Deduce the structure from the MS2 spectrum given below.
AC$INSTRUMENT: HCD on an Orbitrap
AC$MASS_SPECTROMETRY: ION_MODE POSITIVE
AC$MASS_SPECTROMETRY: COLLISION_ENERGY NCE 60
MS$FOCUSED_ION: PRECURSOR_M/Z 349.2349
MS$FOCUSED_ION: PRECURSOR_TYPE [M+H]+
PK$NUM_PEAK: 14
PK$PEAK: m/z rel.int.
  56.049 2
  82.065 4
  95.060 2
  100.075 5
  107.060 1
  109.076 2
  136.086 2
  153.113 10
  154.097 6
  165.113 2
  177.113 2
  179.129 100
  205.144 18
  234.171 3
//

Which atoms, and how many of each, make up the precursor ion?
C17H29N6O2+
Fingerprint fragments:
100.075 = methylene-morpholinium
What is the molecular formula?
C17H28N6O2
Compound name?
2-{4-[4-(dimethylamino)-6-methylpyrimidin-2-yl]piperazin-1-yl}-1-(morpholin-4-yl)ethan-1-one
Propose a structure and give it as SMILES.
Cc1cc(N(C)C)nc(N2CCN(CC(=O)N3CCOCC3)CC2)n1
